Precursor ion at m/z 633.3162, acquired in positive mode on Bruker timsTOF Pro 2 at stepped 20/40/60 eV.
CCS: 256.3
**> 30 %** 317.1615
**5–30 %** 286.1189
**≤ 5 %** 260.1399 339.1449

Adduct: [2M+H]+
Neutral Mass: 316.1535
Formula: C16H20N4O3
Groups: amide, urea, benzene ring
Smiles: CCC(C)c1cc(C(=O)Nc2cccc(NC(=O)NC)c2)on1
